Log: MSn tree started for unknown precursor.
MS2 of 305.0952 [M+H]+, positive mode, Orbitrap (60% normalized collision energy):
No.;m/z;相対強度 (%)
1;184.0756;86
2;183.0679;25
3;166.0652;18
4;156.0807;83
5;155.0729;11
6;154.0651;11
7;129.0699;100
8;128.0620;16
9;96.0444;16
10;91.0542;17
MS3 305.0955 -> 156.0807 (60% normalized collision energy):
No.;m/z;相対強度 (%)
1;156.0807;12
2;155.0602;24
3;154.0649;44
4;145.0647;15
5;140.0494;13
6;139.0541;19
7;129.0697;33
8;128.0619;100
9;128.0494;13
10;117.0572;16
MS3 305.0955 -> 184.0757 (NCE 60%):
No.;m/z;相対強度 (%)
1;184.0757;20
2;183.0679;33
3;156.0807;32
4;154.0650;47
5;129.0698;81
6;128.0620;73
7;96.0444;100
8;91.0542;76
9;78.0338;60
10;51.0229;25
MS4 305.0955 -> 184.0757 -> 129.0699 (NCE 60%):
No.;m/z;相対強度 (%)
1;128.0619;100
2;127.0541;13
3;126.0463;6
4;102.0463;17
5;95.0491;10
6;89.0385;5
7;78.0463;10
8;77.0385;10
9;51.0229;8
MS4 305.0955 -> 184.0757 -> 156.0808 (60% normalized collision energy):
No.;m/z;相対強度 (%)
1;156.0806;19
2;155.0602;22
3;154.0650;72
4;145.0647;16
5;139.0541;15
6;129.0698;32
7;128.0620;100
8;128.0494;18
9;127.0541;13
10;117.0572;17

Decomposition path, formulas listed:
C15H17N2O3S+ -(C4H7NO3S)-> C11H10N+
C15H17N2O3S+ -(C3H7NO2S)-> C12H10NO+ -(C2HNO)-> C10H9+
C15H17N2O3S+ -(C3H7NO2S)-> C12H10NO+ -(CO)-> C11H10N+
FORMULA: C15H16N2O3S
SMILES: O=S(=O)(NCc1cccnc1Oc1ccccc1)C1CC1
NAME: N-[(2-PHENOXYPYRIDIN-3-YL)METHYL]CYCLOPROPANESULFONAMIDE
